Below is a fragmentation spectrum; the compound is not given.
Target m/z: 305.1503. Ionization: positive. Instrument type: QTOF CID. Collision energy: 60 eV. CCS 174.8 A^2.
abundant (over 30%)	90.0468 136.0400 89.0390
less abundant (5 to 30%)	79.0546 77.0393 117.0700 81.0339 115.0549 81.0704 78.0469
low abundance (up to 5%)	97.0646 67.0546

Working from [M+H]+: M = 305.1503 - 1.0073 = 304.1430 Da.
Formula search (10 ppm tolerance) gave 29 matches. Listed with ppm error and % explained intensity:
C9H20N8O2S +0.1 ppm, 97%
C16H20N2O4 +2.4 ppm, 100%
C14H17FN6O -5.8 ppm, 100%
Parsimony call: C16H20N2O4 (+2.4 ppm, RDBE 8) beats C14H17FN6O, which covers the fragments equally but needs more heteroatom kinds.
Product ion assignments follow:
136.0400 C7H6NO2+, loss of C9H15NO2
90.0468 C7H6+, loss of C9H15N2O4
89.0390 C7H5+, loss of C9H16N2O4
79.0546 C6H7+, loss of C10H14N2O4
77.0393 C6H5+, loss of C10H16N2O4; phenyl
Parts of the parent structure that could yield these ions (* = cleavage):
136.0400 *C(*)c1cccc([N+](=O)[O-])c1
79.0546 *c1cccc(*)c1
77.0393 *c1cccc(*)c1
Name: N-[1-(3-nitrophenyl)propyl]-7-oxabicyclo[2.2.1]heptane-2-carboxamide; Formula: C16H20N2O4; SMILES: CCC(NC(=O)C1CC2CCC1O2)c1cccc([N+](=O)[O-])c1
